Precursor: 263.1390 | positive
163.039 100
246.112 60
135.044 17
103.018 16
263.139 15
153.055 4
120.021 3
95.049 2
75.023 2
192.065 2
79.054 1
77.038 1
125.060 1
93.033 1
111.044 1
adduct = [M+H]+
candidate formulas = C14H18N2O3 (-0.1 ppm), C12H20F2N2S (+0.8 ppm), C9H19ClN6O (+3.2 ppm), C9H18F4N2O2 (+4.9 ppm); 7 CHNOPSFCl formulas within 5 ppm
formula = C14H18N2O3
rdbe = 7
smiles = COC(=O)c1ccc(C(=O)N2CCC(N)CC2)cc1
instrument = Orbitrap ID-X
collision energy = stepped or merged NCE 20/30/60
